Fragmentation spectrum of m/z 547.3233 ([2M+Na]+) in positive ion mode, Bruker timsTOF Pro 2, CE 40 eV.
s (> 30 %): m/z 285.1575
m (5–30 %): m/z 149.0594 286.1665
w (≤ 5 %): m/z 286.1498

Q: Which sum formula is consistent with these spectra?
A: C15H22N2O2
Q: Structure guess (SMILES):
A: CCCCc1ccc(CC(=O)NC(C)C(N)=O)cc1
Q: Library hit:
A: 2-[2-(4-butylphenyl)acetamido]propanamide
